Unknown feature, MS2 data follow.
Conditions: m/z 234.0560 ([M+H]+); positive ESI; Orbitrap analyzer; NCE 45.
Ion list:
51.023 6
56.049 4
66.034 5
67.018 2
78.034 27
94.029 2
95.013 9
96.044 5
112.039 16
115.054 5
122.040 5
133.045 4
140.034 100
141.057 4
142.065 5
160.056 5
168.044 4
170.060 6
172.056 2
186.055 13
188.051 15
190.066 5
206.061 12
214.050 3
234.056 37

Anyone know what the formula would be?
C12H8FNO3
Suggested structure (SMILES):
O=C(O)c1ccc(Oc2ccccc2F)nc1
